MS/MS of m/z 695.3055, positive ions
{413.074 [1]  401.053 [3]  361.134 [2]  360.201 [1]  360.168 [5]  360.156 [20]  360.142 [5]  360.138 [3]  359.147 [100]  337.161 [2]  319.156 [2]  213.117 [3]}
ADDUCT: [2M+Na]+
FORMULA: C19H20N4O2
PRECURSOR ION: C38H40N8NaO4+
FRAGMENTS: 359.147 C19H20N4NaO2+
SMILES: Cc1nc2c(C(=O)N3CCC(CO)(c4ccccc4)C3)ccnc2[nH]1
INSTRUMENT: Bruker timsTOF Pro 2
COLLISION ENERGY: 40 eV
CCS: 267.5
